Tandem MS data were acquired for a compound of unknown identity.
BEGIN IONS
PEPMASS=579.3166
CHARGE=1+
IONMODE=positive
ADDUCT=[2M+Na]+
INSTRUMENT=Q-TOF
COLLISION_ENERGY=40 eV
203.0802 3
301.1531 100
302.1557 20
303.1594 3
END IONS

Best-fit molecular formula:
C15H22N2O3
Inferred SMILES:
Cc1nc(C(=O)OCC2CCCCO2)c2n1CCCC2
What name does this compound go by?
(oxan-2-yl)methyl 3-methyl-5H,6H,7H,8H-imidazo[1,5-a]pyridine-1-carboxylate
